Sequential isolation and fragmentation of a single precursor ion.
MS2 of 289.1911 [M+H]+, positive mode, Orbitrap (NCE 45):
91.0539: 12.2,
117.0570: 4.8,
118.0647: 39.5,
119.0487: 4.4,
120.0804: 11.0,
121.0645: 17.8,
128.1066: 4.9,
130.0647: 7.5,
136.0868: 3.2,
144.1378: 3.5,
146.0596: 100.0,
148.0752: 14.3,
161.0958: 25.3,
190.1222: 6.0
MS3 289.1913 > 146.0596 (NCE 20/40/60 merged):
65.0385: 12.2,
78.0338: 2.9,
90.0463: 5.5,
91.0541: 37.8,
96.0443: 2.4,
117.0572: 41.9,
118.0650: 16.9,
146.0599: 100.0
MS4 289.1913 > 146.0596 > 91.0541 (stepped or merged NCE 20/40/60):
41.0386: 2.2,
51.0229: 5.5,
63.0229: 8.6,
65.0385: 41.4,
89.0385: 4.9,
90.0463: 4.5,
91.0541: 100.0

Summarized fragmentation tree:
C17H25N2O2+ -(C8H17NO)-> C9H8NO+ -(C2HNO)-> C7H7+
{"formula": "C17H24N2O2", "smiles": "CCCC1(CO)CCN(C(=O)c2cccnc2C2CC2)C1"}
